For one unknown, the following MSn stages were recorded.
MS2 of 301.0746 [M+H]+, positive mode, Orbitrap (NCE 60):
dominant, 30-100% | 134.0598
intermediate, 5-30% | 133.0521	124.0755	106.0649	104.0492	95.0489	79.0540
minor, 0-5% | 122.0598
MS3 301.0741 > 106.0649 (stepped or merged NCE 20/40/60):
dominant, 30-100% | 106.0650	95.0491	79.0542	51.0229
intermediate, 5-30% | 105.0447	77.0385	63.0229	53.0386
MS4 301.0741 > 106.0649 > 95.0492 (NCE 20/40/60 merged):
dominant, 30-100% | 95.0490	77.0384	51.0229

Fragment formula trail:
C16H14ClN2O2+ -(C9H6ClNO2)-> C7H8N+
Formula	C16H13ClN2O2
Smiles	Cc1ccc2oc(C(=O)Nc3cccc(Cl)c3C)cc2n1
